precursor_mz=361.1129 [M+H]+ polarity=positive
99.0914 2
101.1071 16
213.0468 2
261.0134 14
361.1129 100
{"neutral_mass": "360.1063", "formula": "C19H21ClN2OS", "fragments": "261.0134 C14H10ClOS+, 101.1071 C5H13N2+", "smiles": "c12ccccc1[S+]([O-])c1ccc(Cl)cc1C(N1CCN(C)CC1)C2", "instrument": "Orbitrap ID-X", "collision_energy": "20% (normalized)"}
